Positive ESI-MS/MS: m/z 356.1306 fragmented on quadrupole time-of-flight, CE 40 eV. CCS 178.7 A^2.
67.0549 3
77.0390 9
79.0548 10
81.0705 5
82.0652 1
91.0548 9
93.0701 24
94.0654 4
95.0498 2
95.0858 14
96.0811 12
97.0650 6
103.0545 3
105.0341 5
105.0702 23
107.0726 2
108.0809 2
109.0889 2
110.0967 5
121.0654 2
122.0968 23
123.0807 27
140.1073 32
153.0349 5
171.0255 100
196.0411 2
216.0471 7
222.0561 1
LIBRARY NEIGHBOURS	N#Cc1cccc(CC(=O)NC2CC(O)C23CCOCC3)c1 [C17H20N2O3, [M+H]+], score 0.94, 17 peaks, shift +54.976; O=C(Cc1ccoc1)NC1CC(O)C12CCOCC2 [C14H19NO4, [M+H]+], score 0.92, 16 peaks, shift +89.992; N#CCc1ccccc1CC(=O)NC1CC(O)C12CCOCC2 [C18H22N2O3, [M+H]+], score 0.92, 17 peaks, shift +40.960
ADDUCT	[M+H]+
FORMULA	C17H19F2NO5
FRAGMENTS	171.0255 C8H5F2O2+; 140.1073 C8H14NO+; 123.0807 C8H11O+
GROUPS	amide, alcohol, benzene ring
NAME	2-(2,2-difluoro-1,3-dioxaindan-5-yl)-N-[(1R,3R)-3-hydroxy-7-oxaspiro[3.5]nonan-1-yl]acetamide
SMILES	c12ccc(CC(=O)NC3CC(O)C34CCOCC4)cc1OC(F)(F)O2
